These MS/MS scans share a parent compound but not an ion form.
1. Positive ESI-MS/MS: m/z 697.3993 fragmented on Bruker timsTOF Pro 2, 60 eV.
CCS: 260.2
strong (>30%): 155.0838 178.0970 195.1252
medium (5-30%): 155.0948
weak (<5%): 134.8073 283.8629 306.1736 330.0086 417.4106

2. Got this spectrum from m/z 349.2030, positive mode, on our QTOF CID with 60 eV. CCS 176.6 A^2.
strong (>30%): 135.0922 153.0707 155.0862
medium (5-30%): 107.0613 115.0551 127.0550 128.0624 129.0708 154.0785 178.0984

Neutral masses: 348.1960 from 697.3993 as [2M+H]+, 348.1957 from 349.2030 as [M+H]+.
Formula	C21H24N4O
Fragments	from the [M+H]+ precursor, 178.0984 C9H12N3O+; 155.0862 C12H11+; 154.0785 C12H10+; 153.0707 C12H9+; 135.0922 C8H11N2+
Smiles	C(C)(NC(=O)N1CCC(c2c[nH]cn2)CC1)c1cccc2ccccc12
